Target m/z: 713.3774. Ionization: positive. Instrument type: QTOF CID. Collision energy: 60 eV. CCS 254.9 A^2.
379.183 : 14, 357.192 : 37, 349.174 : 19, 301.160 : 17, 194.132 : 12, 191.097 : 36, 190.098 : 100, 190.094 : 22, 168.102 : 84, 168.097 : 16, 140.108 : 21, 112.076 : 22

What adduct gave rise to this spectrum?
[2M+H]+
Give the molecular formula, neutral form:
C19H24N4O3
Suggested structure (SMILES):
CCC(=O)N1CCCC(C(=O)N(C)Cc2nc3ccccc3c(=O)[nH]2)C1
